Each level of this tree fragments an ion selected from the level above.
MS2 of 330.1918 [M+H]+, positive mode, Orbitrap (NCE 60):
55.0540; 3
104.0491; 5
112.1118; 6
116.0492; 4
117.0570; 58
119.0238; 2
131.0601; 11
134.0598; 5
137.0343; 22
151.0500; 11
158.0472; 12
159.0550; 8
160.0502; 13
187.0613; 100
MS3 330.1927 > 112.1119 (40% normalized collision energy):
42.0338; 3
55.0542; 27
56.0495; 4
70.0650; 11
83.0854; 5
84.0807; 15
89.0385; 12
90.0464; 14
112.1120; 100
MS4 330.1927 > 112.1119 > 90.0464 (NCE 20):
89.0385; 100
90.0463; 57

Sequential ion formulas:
C17H24N5O2+ -(C10H10N4O2)-> C7H14N+ -(H8N)-> C7H6+
What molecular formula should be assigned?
C17H23N5O2
Report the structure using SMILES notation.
COCC1(C)CCN(C(=O)Nc2ccc(-n3cccn3)nc2)CC1
Best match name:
4-(methoxymethyl)-4-methyl-N-[6-(1H-pyrazol-1-yl)pyridin-3-yl]piperidine-1-carboxamide
